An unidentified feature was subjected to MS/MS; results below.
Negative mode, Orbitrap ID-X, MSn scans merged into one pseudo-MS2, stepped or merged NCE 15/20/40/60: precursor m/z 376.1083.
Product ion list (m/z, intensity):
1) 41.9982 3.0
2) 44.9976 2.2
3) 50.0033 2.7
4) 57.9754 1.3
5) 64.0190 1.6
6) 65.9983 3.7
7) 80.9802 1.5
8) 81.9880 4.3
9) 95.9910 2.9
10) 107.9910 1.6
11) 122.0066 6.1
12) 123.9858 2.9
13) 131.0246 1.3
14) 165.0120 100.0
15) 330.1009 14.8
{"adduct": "[M+HCOO]-", "formula": "C15H17N5O2S", "smiles": "CCn1nccc1C(=O)NCCn1c(C)nc2sccc2c1=O"}
